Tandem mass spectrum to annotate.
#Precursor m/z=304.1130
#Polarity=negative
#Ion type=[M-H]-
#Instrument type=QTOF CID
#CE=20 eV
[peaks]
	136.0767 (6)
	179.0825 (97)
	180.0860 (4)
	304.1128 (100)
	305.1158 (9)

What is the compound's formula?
C15H19N3O2S
Which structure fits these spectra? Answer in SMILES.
Cc1nc(C)c(CNC(=O)c2cc(O)nc(C(C)C)c2)s1
